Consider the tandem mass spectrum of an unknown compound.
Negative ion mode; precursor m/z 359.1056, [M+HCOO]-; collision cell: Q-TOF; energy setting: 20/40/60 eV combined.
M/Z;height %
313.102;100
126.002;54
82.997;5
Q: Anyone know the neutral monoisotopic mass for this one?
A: 314.1089
Q: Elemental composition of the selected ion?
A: C18H19N2O4S-
Q: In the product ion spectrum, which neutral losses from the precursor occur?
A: CH2O2 (formic acid from the adduct) to 313.102
Q: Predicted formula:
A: C17H18N2O2S
Q: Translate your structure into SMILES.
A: NC(=O)c1csc(C(=O)NC2(c3ccccc3)CCCC2)c1
Q: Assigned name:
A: N2-(1-phenylcyclopentyl)thiophene-2,4-dicarboxamide
